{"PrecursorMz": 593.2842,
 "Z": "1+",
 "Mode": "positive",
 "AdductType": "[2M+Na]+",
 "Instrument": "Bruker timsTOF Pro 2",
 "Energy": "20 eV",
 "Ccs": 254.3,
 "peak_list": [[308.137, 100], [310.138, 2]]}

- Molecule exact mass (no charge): 285.1477
- What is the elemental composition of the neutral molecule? C16H19N3O2
